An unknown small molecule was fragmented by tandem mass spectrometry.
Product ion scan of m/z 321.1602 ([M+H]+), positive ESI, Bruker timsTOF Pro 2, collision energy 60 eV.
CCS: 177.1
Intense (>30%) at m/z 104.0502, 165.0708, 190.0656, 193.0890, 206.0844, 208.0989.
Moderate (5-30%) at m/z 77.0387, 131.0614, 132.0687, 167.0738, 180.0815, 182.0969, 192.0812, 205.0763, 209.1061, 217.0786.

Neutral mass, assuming [M+H]+: 321.1602 - 1.0073 = 320.1529 Da.
Elemental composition C20H20N2O2 (+1.4 ppm, RDBE 12), picked from 35 formulas within 10 ppm.
Identify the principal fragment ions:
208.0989 C14H12N2+, loss of C6H9O2
206.0844 C14H10N2+, loss of C6H11O2
193.0890 C14H11N+, loss of C6H10NO2
190.0656 C14H8N+, loss of C6H13NO2
131.0614 C8H7N2+, loss of C12H14O2
Which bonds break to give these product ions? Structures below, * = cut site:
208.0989 *Nc1c(-c2ccccc2)[nH]c2ccccc12
206.0844 *Nc1c(-c2ccccc2)[nH]c2ccccc12
193.0890 *c1c(-c2ccccc2)[nH]c2ccccc12
190.0656 *c1c(-c2ccccc2)[nH]c2ccccc12
We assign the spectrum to 2-cyclobutyl-2-hydroxy-N-(2-phenyl-1H-indol-3-yl)acetamide, formula C20H20N2O2, SMILES O=C(Nc1c(-c2ccccc2)[nH]c2ccccc12)C(O)C1CCC1.
